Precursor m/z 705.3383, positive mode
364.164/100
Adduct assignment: [2M+Na]+. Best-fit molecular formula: C19H23N3O3. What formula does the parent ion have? C38H46N6NaO6+. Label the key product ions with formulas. 364.164 C19H23N3NaO3+. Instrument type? Bruker timsTOF Pro 2. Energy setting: 40 eV. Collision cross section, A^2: 258.7.
